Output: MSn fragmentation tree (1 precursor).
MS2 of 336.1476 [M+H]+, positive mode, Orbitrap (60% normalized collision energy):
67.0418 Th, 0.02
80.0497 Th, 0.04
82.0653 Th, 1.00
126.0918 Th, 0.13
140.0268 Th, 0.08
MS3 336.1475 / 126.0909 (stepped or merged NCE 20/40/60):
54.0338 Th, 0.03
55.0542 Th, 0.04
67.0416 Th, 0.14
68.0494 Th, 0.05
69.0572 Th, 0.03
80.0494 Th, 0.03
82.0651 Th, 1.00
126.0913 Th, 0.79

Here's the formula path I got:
C17H23ClN3O2+, minus C10H11ClN2O gives C7H12NO+
{"formula": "C17H22ClN3O2", "smiles": "O=C(CCC1CCNC1)NC1CCN(c2cccc(Cl)c2)C1=O"}
